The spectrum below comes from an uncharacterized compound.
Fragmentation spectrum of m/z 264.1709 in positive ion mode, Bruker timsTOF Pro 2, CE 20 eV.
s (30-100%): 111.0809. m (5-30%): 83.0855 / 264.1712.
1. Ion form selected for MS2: [M+H]+
2. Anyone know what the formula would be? C14H21N3O2
3. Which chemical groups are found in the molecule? amide
4. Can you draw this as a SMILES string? CCCC1(C(=O)N(C)Cc2noc(C3CC3)n2)CC1
5. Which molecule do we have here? N-[(5-cyclopropyl-1,2,4-oxadiazol-3-yl)methyl]-N-methyl-1-propylcyclopropane-1-carboxamide
